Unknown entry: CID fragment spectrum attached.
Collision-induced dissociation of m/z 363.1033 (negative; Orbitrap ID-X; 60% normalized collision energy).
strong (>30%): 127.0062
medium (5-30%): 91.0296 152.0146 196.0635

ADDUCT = [M-H]-
NEUTRAL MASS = 364.1102
PRECURSOR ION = C17H17ClFN4O2-
FRAGMENTS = 91.0296 C5H3N2-
FORMULA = C17H18ClFN4O2
RDBE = 10
GROUPS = methoxy, urea, benzene ring, pyridine, piperazine, aryl fluoride, aryl chloride
SMILES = COc1ccc(NC(=O)N2CCN(c3ccncc3Cl)CC2)cc1F
